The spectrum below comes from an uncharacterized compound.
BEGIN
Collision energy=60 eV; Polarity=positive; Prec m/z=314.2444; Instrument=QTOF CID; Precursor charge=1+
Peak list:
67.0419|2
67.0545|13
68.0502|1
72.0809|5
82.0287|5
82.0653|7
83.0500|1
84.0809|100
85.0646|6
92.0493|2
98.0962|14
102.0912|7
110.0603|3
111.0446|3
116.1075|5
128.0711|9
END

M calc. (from [M+H]+): 314.2444 - 1.0073 = 313.2371 Da
A 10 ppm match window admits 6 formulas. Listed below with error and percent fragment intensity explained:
C16H31N3O3 +1.9 ppm, 99%
C14H28FN7 -6.1 ppm, 86%
C9H28FN9O2 +6.8 ppm, 9%
C14H30F3N3O +9.7 ppm, 9%
C11H29F2N7O -9.7 ppm, 9%
The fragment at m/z 128.0711 argues against C14H28FN7, since only C16H31N3O3 gives a fit, namely C6H10NO2+.
Record: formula C16H31N3O3; mass accuracy +1.9 ppm; RDBE 3; chosen by fragment support.
Top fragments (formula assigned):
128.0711 C6H10NO2+, loss of C10H22N2O
116.1075 C6H14NO+, loss of C10H18N2O2
102.0912 C5H12NO+, loss of C11H20N2O2
98.0962 C6H12N+, loss of C10H20N2O3
85.0646 C5H9O+, loss of C11H23N3O2
84.0809 C5H10N+, loss of C11H22N2O3; tetrahydropyridinium (piperidine type)
82.0653 C5H8N+, loss of C11H24N2O3
72.0809 C4H10N+, loss of C12H22N2O3
67.0545 C5H7+, loss of C11H25N3O3
Note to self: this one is CC1CN(C(C)(C)CNC(=O)N2CCCC(O)C2)CC(C)O1, C16H31N3O3.
